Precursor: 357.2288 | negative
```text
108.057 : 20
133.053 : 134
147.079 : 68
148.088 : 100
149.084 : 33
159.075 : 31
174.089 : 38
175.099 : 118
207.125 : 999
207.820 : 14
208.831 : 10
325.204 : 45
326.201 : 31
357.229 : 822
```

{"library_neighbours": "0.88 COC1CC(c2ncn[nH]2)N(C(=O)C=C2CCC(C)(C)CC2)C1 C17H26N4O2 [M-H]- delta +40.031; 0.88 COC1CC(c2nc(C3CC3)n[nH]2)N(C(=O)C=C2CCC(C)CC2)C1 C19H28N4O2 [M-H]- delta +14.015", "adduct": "[M-H]-", "candidate_formulas": "C20H30N4O2 (-2.2 ppm), C11H32FN8O2P (-2.5 ppm), C13H30N10S (-4.1 ppm), C18H35N2O3P (-6.8 ppm); 25 CHNOPSFCl formulas within 10 ppm", "formula": "C20H30N4O2", "fragments": "207.125 C10H15N4O-; 175.099 C9H11N4-; 133.053 C6H5N4-", "groups": "amide; methoxy; pyrrolidine", "smiles": "COC1CC(c2nc(C3CC3)n[nH]2)N(C(=O)C=C2CCC(C)(C)CC2)C1", "instrument": "Bruker timsTOF Pro 2", "collision_energy": "20/40/60 eV combined", "ccs": "201.5"}
